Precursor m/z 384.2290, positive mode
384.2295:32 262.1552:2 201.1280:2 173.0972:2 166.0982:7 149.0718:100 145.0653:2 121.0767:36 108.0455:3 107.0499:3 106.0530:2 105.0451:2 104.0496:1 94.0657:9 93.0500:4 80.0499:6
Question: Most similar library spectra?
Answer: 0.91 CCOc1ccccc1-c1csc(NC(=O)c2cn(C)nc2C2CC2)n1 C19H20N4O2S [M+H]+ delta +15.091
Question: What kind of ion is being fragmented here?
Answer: [M+H]+
Question: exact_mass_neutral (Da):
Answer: 383.2209
Question: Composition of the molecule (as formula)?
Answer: C22H29N3O3
Question: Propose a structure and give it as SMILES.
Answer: CCOc1ccc(C2(CNC(=O)c3cn(C)nc3C3CC3)CCOCC2)cc1
Question: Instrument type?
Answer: Bruker timsTOF Pro 2
Question: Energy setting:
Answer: stepped 20/40/60 eV
Question: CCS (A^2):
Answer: 197.2
